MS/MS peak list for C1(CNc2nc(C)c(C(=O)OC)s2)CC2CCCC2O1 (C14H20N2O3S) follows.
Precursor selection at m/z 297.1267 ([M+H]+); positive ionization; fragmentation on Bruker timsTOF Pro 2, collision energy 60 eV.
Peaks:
Dominant (> 30 %): [77.039 [C6H5+],79.054 [C6H7+],91.055 [C7H7+]]
Intermediate (5–30 %): [70.995,81.070 [C6H9+],107.061,113.017 [C4H5N2S+],114.025 [C4H6N2S+],141.012 [C5H5N2OS+],158.027 [C6H8NO2S+],173.039,185.039 [C7H9N2O2S+]]
Ion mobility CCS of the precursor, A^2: 167.5
